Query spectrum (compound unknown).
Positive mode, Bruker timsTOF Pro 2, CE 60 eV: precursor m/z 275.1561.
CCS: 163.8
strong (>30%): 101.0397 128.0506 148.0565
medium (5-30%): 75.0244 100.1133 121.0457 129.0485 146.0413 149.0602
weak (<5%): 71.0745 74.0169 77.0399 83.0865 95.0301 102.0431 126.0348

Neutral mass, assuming [M+H]+: 275.1561 - 1.0073 = 274.1488 Da.
Got 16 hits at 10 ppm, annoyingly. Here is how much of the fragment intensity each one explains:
C18H23Cl 0.0 ppm, 29%
C16H19FN2O +2.5 ppm, 97%
C16H22N2S -5.6 ppm, 46%
C19H18N2 +6.7 ppm, 44%
C11H22N4O2S +9.0 ppm, 54%
Best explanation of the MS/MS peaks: C16H19FN2O (+2.5 ppm, RDBE 8).
Explaining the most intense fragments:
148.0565 C9H7FN+, loss of C7H13NO
146.0413 C9H5FN+, loss of C7H15NO
100.1133 C6H14N+, loss of C10H6FNO
Fragment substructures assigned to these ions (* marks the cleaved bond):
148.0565 *Cc1c[nH]c2cc(F)ccc12
146.0413 *Cc1c[nH]c2cc(F)ccc12
100.1133 *NC1(C(C)C)CC1
Compound: c1c(F)ccc2c(CC(=O)NC3(C(C)C)CC3)c[nH]c12; Formula: C16H19FN2O
